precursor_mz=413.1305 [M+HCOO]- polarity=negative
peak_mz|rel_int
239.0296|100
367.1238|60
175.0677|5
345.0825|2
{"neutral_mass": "368.1318", "formula": "C16H21FN4O3S", "precursor_ion": "C17H22FN4O5S-", "fragments": "367.1238 C16H20FN4O3S-, 239.0296 C10H8FN2O2S-, 175.0677 C10H8FN2-", "neutral_losses": "CH2O2 (formic acid from the adduct) to 367.1238", "groups": "amide; sulfonamide; benzene ring; pyrazole; aryl fluoride", "smiles": "CCNC(=O)CN(CC)S(=O)(=O)c1cnn(-c2ccc(F)cc2)c1C", "name": "N-ethyl-2-[N-ethyl-1-(4-fluorophenyl)-5-methyl-1H-pyrazole-4-sulfonamido]acetamide", "instrument": "Bruker timsTOF Pro 2", "collision_energy": "20 eV", "ccs": "190.2"}
